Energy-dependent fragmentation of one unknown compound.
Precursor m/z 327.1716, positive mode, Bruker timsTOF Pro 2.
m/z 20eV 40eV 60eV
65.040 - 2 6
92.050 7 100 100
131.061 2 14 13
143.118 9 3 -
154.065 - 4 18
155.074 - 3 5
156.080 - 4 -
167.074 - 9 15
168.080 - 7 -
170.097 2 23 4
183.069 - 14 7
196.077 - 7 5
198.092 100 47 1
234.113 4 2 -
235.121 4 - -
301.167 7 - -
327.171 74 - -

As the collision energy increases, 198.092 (C13H12NO+) gives way to 92.050 (C6H6N+) as the dominant ion.
Precursor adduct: [M+H]+. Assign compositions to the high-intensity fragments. 198.092 C13H12NO+, 183.069 C12H9NO+, 170.097 C12H12N+, 167.074 C12H9N+, 154.065 C11H8N+, 92.050 C6H6N+. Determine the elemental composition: C19H22N2O3. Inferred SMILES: O=C(O)C1CCN(Cc2ccccc2OCc2cccnc2)CC1. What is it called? 1-({2-[(pyridin-3-yl)methoxy]phenyl}methyl)piperidine-4-carboxylic acid.
